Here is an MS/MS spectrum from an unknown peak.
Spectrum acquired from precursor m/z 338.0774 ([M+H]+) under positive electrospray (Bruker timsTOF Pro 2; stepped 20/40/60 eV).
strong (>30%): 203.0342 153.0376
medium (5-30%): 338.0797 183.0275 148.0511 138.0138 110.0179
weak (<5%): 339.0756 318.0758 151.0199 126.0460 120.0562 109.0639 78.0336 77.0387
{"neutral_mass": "337.0697", "precursor_ion": "C15H14F2N3O2S+", "fragments": "203.0342 C9H9F2OS+; 183.0275 C9H8FOS+; 148.0511 C7H6N3O+", "diagnostic_ions": "77.0387 = phenyl", "formula": "C15H13F2N3O2S", "rdbe": "10", "groups": "methoxy; thioether; benzene ring; pyridine", "smiles": "COc1cc(Cn2nc3ccccn3c2=O)ccc1SC(F)F"}
